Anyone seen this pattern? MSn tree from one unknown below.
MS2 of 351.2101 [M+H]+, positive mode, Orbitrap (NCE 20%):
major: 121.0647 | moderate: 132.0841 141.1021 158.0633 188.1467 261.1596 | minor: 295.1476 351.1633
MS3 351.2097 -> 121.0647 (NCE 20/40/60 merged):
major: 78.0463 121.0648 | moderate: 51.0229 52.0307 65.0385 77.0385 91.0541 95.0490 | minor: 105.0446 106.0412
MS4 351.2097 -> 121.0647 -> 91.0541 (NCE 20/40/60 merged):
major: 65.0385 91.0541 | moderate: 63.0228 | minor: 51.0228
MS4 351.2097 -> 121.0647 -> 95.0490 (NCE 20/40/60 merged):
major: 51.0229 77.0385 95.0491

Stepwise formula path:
C19H31N2O2S+ -(C11H22N2OS)-> C8H9O+ -(CH2O)-> C7H7+
C19H31N2O2S+ -(C11H22N2OS)-> C8H9O+ -(C2H2)-> C6H7O+
{"formula": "C19H30N2O2S", "smiles": "COc1ccc(CNC(=O)N2CCCCC2CSC(C)(C)C)cc1"}
